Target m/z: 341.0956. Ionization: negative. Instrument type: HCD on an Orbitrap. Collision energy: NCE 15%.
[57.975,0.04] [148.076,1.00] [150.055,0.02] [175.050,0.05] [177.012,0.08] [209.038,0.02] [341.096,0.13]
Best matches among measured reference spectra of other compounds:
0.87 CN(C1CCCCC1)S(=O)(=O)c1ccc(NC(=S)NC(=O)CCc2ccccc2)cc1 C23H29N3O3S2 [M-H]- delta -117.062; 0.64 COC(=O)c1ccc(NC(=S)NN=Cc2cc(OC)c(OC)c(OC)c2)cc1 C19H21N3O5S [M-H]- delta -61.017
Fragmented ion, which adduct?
[M-H]-
Candidate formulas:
C11H21ClFN4O3P (+1.4 ppm), C18H18N2O3S (-2.7 ppm), C8H19ClF4N6S (+3.6 ppm), C15H20Cl2N4O (+4.3 ppm), C14H21ClF2O5 (-4.9 ppm); 46 CHNOPSFCl formulas within 5 ppm
MolecularFormula:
C18H18N2O3S
For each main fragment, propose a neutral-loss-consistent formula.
177.012 C8H5N2OS-; 148.076 C9H10NO-; 57.975 CNS-
Double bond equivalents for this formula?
11
Moieties:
ester, amide, methoxy, aniline nitrogen, benzene ring
Assigned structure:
COC(=O)c1ccccc1NC(=S)NC(=O)CCc1ccccc1
